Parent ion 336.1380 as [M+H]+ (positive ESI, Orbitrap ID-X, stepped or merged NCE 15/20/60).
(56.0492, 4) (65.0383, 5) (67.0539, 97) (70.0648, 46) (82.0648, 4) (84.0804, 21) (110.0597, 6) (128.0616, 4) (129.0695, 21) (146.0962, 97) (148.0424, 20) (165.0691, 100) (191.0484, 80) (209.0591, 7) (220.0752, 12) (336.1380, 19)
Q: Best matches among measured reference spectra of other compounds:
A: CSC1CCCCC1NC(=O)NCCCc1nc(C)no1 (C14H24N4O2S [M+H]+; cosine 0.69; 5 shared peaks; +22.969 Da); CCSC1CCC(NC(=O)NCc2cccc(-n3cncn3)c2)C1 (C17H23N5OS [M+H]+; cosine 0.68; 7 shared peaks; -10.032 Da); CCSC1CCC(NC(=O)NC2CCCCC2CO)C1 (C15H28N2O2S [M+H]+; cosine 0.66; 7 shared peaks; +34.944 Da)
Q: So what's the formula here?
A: C16H21N3O3S
Q: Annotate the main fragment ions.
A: 165.0691 C5H13N2O2S+; 146.0962 C10H12N+; 67.0539 C5H7+
Q: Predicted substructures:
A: sulfonamide, urea, benzene ring, pyrrolidine
Q: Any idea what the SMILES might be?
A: C1(NC(=O)N2CCCC2CS(N)(=O)=O)C2Cc3ccccc3C21
